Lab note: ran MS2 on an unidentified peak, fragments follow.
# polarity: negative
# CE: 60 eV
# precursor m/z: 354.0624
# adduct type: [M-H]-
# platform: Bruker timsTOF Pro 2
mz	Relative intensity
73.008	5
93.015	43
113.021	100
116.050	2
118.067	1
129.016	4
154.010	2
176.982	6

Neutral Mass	355.0690
Precursor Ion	C16H14F2NO4S-
Fragments	176.982 C6H3F2O2S-; 113.021 C6H3F2-; 93.015 C6H2F-; 73.008 C6H-
Formula	C16H15F2NO4S
Rdbe	9
Groups	ester, methoxy, sulfonamide, benzene ring, aryl fluoride
Smiles	COC(=O)C(Cc1ccccc1)NS(=O)(=O)c1cc(F)cc(F)c1
